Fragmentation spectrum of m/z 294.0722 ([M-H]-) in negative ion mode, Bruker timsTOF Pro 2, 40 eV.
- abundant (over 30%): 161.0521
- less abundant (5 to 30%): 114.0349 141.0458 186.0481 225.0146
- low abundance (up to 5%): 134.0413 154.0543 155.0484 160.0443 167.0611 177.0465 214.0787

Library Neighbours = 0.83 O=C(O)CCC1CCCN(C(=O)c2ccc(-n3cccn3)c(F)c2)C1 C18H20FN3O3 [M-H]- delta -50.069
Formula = C13H14FN3O2S
Fragments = 225.0146 C9H6FN2O2S-; 161.0521 C9H6FN2-; 141.0458 C9H5N2-
Smiles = CC1(NS(=O)(=O)c2ccc(-n3cccn3)c(F)c2)CC1
